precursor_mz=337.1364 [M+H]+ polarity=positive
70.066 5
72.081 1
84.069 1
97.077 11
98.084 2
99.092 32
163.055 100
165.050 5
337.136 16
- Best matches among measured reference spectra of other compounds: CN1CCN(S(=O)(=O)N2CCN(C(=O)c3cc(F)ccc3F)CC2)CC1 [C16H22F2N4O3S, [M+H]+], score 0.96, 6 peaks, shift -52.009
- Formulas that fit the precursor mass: C12H24N4O3S2 (+0.4 ppm), C21H21O2P (+3.6 ppm), C12H18F6N2O2 (+5.6 ppm); 63 CHNOPSFCl formulas within 10 ppm
- Formula: C12H24N4O3S2
- What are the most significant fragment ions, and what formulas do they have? 163.055 C5H11N2O2S+, 99.092 C5H11N2+, 97.077 C5H9N2+, 70.066 C4H8N+
- Groups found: amide; tertiary amine; sulfonamide; thioether; piperazine
- What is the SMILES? CSCC(=O)N1CCN(S(=O)(=O)N2CCN(C)CC2)CC1
- Library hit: 1-{4-[(4-methylpiperazin-1-yl)sulfonyl]piperazin-1-yl}-2-(methylsulfanyl)ethan-1-one
- MS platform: Bruker timsTOF Pro 2
- CE: 20/40/60 eV combined
- Collision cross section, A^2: 166.8
